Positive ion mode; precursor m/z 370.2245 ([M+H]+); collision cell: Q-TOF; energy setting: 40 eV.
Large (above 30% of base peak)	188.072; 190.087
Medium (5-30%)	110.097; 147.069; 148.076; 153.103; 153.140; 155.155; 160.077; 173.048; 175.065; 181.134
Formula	C20H27N5O2
Smiles	CCN1CCC2CCC(C1)N2C(=O)c1nnn(-c2ccc(OC)cc2)c1C
